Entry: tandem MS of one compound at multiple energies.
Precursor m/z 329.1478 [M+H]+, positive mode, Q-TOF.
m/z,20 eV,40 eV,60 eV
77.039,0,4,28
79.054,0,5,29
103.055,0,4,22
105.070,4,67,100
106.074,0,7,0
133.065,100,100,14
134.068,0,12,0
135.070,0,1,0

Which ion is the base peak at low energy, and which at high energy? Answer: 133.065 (C9H9O+) and 105.070 (C8H9+), respectively.
{"fragments": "133.065 C9H9O+; 105.070 C8H9+; 103.055 C8H7+; 77.039 C6H5+", "formula": "C16H19F3N2O2", "smiles": "Cc1cccc(C)c1C(=O)N(C)C1CCN(CC(F)(F)F)C1=O"}
